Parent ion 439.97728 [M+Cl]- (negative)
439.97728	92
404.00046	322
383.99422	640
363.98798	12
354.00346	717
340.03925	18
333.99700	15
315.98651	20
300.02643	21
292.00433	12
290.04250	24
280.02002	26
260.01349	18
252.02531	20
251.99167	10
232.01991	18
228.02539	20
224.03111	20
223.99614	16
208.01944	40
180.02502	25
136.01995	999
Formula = C16H8F5NO4S
Name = HIF-2alpha-IN-1
Smiles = N#Cc1cc(F)cc(Oc2ccc3c(c2C(F)F)C(O)C(F)(F)S3(=O)=O)c1
Instrument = Orbitrap ID-X
Collision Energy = NCE 15/20/60 merged
